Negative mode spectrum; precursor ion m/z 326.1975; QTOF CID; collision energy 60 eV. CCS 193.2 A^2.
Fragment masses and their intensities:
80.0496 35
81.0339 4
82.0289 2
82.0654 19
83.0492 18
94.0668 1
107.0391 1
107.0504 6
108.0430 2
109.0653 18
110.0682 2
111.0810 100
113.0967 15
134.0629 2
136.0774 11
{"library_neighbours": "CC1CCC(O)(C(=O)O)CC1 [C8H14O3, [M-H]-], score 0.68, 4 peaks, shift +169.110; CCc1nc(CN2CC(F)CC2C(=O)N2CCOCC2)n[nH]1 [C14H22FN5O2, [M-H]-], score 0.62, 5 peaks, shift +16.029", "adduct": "[M-H]-", "candidate_formulas": "C17H29NO5 (+0.6 ppm), C18H33NS2 (-2.0 ppm), C18H25N5O (-3.5 ppm), C13H25N7O3 (+8.8 ppm); 19 CHNOPSFCl formulas within 10 ppm", "formula": "C17H29NO5", "groups": "carboxylic acid; amide; methoxy; pyrrolidine", "smiles": "COCC1(C(=O)O)CCN(C(=O)C(C)OC2CCCCCC2)C1"}
